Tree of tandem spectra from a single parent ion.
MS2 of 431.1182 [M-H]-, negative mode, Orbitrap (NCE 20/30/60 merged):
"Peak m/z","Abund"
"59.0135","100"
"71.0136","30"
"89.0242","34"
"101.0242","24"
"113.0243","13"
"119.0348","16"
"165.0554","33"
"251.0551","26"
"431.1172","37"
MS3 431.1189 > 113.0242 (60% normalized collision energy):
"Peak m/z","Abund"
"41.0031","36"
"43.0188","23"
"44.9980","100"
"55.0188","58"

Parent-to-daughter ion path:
C18H23O12- -(C13H18O9)-> C5H5O3-
Empirical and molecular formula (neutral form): C18H24O12. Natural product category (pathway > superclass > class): Terpenoids; Monoterpenoids. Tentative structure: CC(=O)OCC1=CC(O)C2C(C(=O)O)=COC(OC3OC(CO)C(O)C(O)C3O)C12. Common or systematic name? Asperulosidic acid.
